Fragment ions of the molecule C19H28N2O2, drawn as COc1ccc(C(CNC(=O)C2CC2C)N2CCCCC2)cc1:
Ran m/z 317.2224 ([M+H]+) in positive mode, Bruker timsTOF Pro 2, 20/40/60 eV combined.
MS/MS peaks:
83.0492; 46 C5H7O+
86.0967; 6 C5H12N+
118.0656; 10 C8H8N+
121.0651; 8 C8H9O+
135.0681; 4 C8H9NO+
150.0919; 89 C9H12NO+
232.1339; 100 C14H18NO2+
317.2221; 6 C19H29N2O2+
CCS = 180.5
